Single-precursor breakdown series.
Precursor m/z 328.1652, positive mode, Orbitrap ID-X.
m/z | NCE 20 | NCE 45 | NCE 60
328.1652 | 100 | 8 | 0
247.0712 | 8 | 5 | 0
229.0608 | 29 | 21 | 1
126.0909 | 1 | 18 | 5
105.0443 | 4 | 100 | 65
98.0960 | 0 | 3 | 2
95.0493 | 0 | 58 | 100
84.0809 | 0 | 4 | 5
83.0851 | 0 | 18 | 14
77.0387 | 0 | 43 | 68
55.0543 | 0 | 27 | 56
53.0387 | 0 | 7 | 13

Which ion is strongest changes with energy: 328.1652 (C18H22N3O3+) at the low end, 95.0493 (C6H7O+) at the high end.
1. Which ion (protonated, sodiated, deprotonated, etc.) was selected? [M+H]+
2. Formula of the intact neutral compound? C18H21N3O3
3. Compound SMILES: COc1cc(=O)n(-c2ccccc2)nc1C(=O)N1CCC(C)CC1
